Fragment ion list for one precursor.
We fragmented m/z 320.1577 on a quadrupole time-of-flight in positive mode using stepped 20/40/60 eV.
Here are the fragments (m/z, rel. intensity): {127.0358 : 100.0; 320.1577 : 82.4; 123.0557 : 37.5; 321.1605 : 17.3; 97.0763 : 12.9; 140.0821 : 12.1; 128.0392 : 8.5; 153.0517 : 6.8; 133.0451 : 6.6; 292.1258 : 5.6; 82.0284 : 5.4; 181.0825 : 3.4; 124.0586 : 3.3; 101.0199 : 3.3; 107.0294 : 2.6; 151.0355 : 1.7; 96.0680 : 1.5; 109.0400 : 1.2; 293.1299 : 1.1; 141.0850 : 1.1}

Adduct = [M+H]+
Fragments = 127.0358 C7H5F2+; 123.0557 C6H7N2O+; 97.0763 C5H9N2+
Formula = C17H19F2N3O
Groups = amide; benzene ring; pyrazole; aryl fluoride
Smiles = Cc1nn(C)cc1C(=O)NCC1(c2c(F)cccc2F)CCC1
